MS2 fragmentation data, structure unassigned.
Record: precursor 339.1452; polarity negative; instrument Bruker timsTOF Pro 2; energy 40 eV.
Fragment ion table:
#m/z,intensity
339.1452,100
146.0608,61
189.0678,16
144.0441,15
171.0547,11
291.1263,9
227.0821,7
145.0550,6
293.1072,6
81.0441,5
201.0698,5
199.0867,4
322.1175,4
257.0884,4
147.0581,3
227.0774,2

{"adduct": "[M-H]-", "neutral_mass": "340.1535", "precursor_ion": "C18H19N4O3-", "fragments": "293.1072 C16H13N4O2-; 291.1263 C17H15N4O-; 189.0678 C10H9N2O2-; 145.0550 C9H7NO-", "formula": "C18H20N4O3", "rdbe": "11", "groups": "amide; lactam; benzene ring; imidazole", "smiles": "Cn1ccnc1C1OCCC1NC(=O)c1ccc2c(c1)CCC(=O)N2"}
